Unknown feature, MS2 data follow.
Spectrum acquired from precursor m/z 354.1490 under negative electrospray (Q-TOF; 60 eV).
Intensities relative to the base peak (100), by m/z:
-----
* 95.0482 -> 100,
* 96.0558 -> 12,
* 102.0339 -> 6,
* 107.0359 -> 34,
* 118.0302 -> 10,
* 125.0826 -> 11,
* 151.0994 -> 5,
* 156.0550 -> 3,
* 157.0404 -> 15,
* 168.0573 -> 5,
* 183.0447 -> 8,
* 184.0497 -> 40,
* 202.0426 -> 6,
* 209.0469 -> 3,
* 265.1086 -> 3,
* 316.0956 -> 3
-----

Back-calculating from [M-H]-, 354.1490 + 1.0073 yields a neutral mass of 355.1563 Da.
57 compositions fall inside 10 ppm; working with C17H18FN7O (+1.7 ppm; RDBE 12).
Subformula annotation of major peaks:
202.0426 C10H5FN3O-, loss of C7H12N4
184.0497 C10H6N3O-, loss of C7H11FN4
125.0826 C5H9N4-, loss of C12H8FN3O
107.0359 C4H3N4-, loss of C13H14FN3O
96.0558 C4H6N3-, loss of C13H11FN4O
The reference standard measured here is N-[3-(2-fluorophenyl)-1H-pyrazol-4-yl]-3,7-dimethyl-5H,6H,7H,8H-[1,2,4]triazolo[4,3-a]pyrazine-6-carboxamide, C17H18FN7O, Cc1nnc2n1CC(C(=O)Nc1c[nH]nc1-c1ccccc1F)N(C)C2.
